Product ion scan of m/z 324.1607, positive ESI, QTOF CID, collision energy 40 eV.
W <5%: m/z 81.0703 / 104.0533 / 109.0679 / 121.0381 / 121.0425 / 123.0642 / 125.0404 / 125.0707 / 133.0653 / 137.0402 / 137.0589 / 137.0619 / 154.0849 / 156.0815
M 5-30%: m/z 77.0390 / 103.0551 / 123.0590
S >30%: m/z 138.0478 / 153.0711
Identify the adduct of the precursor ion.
[M+H]+
Formulas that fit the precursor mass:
C17H22FNO4 (+0.4 ppm), C10H19F2N7O3 (+5.2 ppm), C15H27F2NS2 (-5.8 ppm); 30 CHNOPSFCl formulas within 10 ppm
Give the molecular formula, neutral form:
C17H22FNO4
Which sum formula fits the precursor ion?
C17H23FNO4+
Diagnostic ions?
77.0390 = phenyl
Suggested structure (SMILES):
COc1ccc(F)cc1C(C)NC(=O)C1CCC(C(=O)O)CC1
